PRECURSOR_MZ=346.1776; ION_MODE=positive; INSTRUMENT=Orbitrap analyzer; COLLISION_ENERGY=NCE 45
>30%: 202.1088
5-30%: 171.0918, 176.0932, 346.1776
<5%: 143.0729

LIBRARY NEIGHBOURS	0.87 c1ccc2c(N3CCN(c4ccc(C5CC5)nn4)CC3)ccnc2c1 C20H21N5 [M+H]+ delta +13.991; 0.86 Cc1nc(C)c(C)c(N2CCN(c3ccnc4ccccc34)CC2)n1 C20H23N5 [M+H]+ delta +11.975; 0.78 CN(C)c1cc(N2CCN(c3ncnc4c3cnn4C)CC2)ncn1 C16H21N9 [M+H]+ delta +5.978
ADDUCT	[M+H]+
CANDIDATE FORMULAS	C14H30F2NO2PS (+0.1 ppm), C21H22F3N (-0.3 ppm), C19H19N7 (+0.4 ppm), C14H29ClFNO5 (-4.4 ppm); 27 CHNOPSFCl formulas within 5 ppm
FORMULA	C19H19N7
FRAGMENTS	202.1088 C10H12N5+; 176.0932 C8H10N5+; 171.0918 C11H11N2+
GROUPS	benzene ring; pyridine; piperazine; imidazole; pyrimidine
SMILES	Cn1cnc2ncnc(N3CCN(c4ccnc5ccccc45)CC3)c21
NAME	4-[4-(7-methyl-7H-purin-6-yl)piperazin-1-yl]quinoline
